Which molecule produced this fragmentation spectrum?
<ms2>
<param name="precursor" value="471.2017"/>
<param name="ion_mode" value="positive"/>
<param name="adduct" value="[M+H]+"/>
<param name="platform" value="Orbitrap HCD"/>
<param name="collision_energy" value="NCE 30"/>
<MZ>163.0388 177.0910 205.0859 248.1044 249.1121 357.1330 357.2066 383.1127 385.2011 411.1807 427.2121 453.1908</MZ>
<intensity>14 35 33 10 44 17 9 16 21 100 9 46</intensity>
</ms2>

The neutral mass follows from [M+H]+ as 471.2017 - 1.0073 = 470.1944 Da.
Considering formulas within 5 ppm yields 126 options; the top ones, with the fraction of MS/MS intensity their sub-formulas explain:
C21H27N8O3P +0.1 ppm, 100%
C19H30N6O6S -0.7 ppm, 100%
C26H30O8 +0.8 ppm, 100%
C24H32F2O5S +1.2 ppm, 100%
Equal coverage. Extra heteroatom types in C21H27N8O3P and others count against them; C26H30O8 stands (+0.8 ppm, RDBE 12).
Reading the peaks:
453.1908 C26H29O7+, loss of water (H2O)
411.1807 C24H27O6+, loss of C2H4O2
385.2011 C23H29O5+, loss of C3H2O3
383.1127 C21H19O7+, loss of C5H12O
357.1330 C20H21O6+, loss of C6H10O2
249.1121 C14H17O4+, loss of C12H14O4
205.0859 C12H13O3+, loss of C14H18O5
177.0910 C11H13O2+, loss of C15H18O6
163.0388 C9H7O3+, loss of C17H24O5
Natural-product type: Polyketides; Aromatic polyketides; Depsidones
Genus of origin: Hypogymnia
Here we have Physodic acid, C26H30O8, whose SMILES is CCCCCC(=O)Cc1cc(O)cc2c1C(=O)Oc1cc(O)c(C(=O)O)c(CCCCC)c1O2.
